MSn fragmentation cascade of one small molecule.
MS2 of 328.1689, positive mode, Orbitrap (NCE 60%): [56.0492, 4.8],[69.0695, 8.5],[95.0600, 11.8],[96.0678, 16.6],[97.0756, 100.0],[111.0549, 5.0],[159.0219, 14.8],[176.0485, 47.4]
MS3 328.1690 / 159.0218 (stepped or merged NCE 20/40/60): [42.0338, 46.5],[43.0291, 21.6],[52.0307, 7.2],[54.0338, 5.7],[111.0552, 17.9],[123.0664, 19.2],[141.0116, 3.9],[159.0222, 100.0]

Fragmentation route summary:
C15H26N3O3S+, minus C10H19NO gives C5H7N2O2S+
ADDUCT: [M+H]+
FORMULA: C15H25N3O3S
SMILES: O=S(=O)(NC(=O)CC1CCC(C)(C)CC1)c1cn(C)nc1C
